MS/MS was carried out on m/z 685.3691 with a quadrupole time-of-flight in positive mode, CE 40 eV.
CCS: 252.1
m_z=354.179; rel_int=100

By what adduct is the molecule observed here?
[2M+Na]+
Neutral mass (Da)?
331.1896
Formula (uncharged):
C18H25N3O3
